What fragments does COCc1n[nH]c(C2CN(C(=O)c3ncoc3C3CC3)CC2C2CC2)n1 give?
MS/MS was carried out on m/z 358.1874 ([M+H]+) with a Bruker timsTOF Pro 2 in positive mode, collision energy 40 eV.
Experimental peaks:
Peak m/z:
78.034, 80.050, 108.045, 134.097, 136.040, 146.097, 162.103, 174.103
Relative intensity:
2, 17, 58, 3, 100, 3, 8, 5
assignment:
C5H4N+, C5H6N+, C6H6NO+, -, C7H6NO2+, -, C9H12N3+, C10H12N3+
